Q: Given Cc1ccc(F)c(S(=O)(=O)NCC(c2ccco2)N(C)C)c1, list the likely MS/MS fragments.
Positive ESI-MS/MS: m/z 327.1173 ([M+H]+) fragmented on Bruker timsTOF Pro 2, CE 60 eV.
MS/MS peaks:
**strong** 80.0498 [C5H6N+]	81.0338 [C5H5O+]	83.0294	109.0456 [C7H6F+]
**medium** 89.0388 [C7H5+]	92.0497 [C6H6N+]
**weak** 97.0452 [C6H6F+]
CCS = 171.3
